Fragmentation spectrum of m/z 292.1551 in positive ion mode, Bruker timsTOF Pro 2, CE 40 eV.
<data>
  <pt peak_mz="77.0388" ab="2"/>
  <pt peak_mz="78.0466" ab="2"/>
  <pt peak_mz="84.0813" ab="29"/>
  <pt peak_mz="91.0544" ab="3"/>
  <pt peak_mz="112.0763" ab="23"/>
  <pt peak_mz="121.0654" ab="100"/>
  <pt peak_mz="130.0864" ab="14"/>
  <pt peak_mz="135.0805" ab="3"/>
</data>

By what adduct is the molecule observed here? [M+H]+
Top-ranked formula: C16H21NO4
Elucidated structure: COc1ccc(CCC(=O)N2CCCC(C(=O)O)C2)cc1
Identity: 1-[3-(4-methoxyphenyl)propanoyl]piperidine-3-carboxylic acid
